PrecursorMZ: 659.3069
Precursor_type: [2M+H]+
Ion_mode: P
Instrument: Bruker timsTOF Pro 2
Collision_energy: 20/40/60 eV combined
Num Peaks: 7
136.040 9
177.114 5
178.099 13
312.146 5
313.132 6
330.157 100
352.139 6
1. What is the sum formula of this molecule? C16H19N5O3
2. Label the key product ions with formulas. 330.157 C16H20N5O3+; 312.146 C16H18N5O2+; 178.099 C9H12N3O+; 177.114 C9H13N4+; 136.040 C7H6NO2+
3. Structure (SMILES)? COc1ccc(C(=O)NC2CCC(=O)NC2c2nccn2C)cn1
